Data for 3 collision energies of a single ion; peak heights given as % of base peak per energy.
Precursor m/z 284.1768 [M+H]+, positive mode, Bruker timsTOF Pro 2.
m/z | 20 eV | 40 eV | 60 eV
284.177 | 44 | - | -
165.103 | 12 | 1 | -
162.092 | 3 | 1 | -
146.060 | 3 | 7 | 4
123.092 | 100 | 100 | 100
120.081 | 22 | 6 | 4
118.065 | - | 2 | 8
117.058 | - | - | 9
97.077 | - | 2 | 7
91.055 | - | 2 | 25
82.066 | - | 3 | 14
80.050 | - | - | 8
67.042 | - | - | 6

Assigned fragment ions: 165.103 C9H13N2O+; 123.092 C7H11N2+; 120.081 C8H10N+; 91.055 C7H7+; 82.066 C5H8N+. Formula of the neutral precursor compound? C17H21N3O. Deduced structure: Cc1n[nH]c(C)c1C(C)CC(=O)N1Cc2ccccc2C1.
